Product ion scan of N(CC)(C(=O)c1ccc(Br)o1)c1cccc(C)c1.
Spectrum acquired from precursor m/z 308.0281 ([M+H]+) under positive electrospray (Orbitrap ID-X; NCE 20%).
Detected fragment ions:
134.0600 : 9% "C8H8NO+"; 162.0914 : 9% "C10H12NO+"; 172.9234 : 32% "C5H2BrO2+"; 199.9706 : 3% "C7H7BrNO+"; 308.0283 : 100% "C14H15BrNO2+"
